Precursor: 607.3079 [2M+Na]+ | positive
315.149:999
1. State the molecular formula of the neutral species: C16H21FN2O2
2. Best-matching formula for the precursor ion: C32H42F2N4NaO4+
3. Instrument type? Bruker timsTOF Pro 2
4. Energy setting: 20/40/60 eV combined
5. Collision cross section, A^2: 235.4
